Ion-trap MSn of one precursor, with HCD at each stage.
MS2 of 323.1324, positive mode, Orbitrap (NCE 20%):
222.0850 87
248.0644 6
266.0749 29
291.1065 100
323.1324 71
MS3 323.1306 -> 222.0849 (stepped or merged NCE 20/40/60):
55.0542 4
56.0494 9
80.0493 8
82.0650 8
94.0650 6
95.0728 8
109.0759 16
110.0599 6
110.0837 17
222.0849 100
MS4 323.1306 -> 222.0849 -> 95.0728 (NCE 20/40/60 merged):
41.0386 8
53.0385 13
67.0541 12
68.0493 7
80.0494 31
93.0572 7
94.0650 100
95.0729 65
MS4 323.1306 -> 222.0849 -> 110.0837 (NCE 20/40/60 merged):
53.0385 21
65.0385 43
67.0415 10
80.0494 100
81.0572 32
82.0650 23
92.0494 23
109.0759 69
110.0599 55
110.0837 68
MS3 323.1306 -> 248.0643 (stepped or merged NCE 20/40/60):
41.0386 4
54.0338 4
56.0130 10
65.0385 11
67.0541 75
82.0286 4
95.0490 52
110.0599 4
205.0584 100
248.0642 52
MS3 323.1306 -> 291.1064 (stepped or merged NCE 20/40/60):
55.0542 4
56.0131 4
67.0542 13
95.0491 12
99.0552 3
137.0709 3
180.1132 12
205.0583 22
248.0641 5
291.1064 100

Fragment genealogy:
C12H18F3N4O3+ -(C4H7NO2)-> C8H11F3N3O+ -(C2H2F3N2O)-> C6H9N+
C12H18F3N4O3+ -(C4H7NO2)-> C8H11F3N3O+ -(C2HF3NO)-> C6H10N2+
C12H18F3N4O3+ -(C3H9NO)-> C9H9F3N3O2+
C12H18F3N4O3+ -(CH4O)-> C11H14F3N4O2+
Q: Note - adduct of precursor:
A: [M+H]+
Q: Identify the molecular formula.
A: C12H17F3N4O3
Q: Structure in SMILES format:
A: COCCNC(=O)N1CCC(c2nnc(C(F)(F)F)o2)CC1
